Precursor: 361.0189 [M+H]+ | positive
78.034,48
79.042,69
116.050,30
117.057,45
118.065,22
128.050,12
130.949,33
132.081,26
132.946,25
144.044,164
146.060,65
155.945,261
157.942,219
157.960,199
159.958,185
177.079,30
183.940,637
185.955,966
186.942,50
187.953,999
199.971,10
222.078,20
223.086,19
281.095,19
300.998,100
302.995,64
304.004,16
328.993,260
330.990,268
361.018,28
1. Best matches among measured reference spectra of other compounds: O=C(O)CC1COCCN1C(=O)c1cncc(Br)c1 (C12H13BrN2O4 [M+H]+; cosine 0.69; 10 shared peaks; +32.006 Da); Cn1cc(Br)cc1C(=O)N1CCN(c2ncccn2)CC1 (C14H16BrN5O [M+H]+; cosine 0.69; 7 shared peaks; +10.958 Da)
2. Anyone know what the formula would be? C16H13BrN2O3
3. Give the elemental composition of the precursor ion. C16H14BrN2O3+
4. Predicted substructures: ester, amide, methoxy, benzene ring, pyridine, aryl bromide
5. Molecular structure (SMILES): COC(=O)c1ccc2c(c1)CCN2C(=O)c1cncc(Br)c1
6. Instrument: Bruker timsTOF Pro 2
7. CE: 40 eV
8. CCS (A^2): 182.6
